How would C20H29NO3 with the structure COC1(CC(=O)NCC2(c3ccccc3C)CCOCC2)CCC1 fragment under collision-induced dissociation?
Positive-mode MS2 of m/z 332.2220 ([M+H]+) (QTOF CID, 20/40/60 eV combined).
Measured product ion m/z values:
91.0546 27 C7H7+
97.0650 10 C6H9O+
105.0704 38 C8H9+
112.0761 13 C6H10NO+
119.0497 60
128.0626 17 C10H8+
129.0695 9 C10H9+
143.0860 36 C11H11+
171.1174 14 C13H15+
232.1337 20 C14H18NO2+
300.1964 100 C19H26NO2+
332.2223 23 C20H30NO3+
Ion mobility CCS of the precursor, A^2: 181.6
